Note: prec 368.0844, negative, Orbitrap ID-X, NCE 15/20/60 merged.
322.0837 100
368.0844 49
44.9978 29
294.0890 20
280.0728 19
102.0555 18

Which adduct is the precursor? [M+Cl]-
Which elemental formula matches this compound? C16H19N3O3S
Q: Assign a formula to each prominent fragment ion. 102.0555 C4H8NO2-
In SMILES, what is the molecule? NC(=O)C1(O)CCN(C(=O)CCc2nc3ccccc3s2)CC1
Which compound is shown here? 1-[3-(1,3-benzothiazol-2-yl)propanoyl]-4-hydroxypiperidine-4-carboxamide
